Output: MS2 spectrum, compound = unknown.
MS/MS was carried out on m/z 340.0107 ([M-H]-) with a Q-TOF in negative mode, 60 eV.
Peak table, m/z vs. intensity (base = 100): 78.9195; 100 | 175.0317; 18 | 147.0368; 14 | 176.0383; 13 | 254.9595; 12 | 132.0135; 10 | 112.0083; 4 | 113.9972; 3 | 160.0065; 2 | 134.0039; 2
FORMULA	C13H13BrFN3O2
SMILES	CC(C)NC(=O)Cc1nc2cc(F)c(Br)cc2c(=O)[nH]1
